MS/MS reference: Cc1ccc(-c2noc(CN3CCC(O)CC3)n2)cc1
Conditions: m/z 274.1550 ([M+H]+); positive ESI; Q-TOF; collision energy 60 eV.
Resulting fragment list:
**strong (30-100%)** 114.092 [C6H12NO+]
**medium (5-30%)** 71.050 [C4H7O+], 96.081 [C6H10N+]
**weak (0-5%)** 70.065 [C4H8N+], 84.081 [C5H10N+]
